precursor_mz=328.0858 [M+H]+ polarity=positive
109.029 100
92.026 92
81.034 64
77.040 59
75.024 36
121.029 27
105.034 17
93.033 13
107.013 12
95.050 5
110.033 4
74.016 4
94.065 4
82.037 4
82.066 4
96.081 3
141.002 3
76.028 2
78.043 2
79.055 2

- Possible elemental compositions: C14H17NO6S (+2.6 ppm), C15H10FN5O3 (+5.4 ppm), C11H15F2NO8 (+6.0 ppm), C15H18FNO2S2 (+6.8 ppm); 69 CHNOPSFCl formulas within 10 ppm
- Proposed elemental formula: C14H17NO6S
- Suggested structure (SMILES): O=C(O)COc1ccc(S(=O)(=O)N2CCC23CCOC3)cc1
- MS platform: Bruker timsTOF Pro 2
- Energy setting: 60 eV
- Collision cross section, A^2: 167.9
